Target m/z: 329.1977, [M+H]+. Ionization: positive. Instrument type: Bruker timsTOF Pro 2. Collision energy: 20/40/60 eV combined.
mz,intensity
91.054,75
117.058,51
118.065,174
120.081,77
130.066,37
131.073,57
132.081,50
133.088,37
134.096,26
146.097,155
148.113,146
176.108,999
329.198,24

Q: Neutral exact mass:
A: 328.1899
Q: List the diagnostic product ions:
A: 91.054 = benzyl/tropylium
Q: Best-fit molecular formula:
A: C18H24N4O2
Q: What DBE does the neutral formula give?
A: 9
Q: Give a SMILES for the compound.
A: OC1CC(NCc2ccccc2N2CCOCC2)C1n1cccn1
